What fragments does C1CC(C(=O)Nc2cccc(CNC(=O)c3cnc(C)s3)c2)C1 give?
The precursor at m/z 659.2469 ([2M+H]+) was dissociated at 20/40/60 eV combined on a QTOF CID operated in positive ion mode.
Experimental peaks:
mz_values = np.array([248.0858, 188.1077, 160.0768, 126.0009, 106.0652])
intensity_values = np.array([0.11, 1.00, 0.02, 0.03, 0.06])
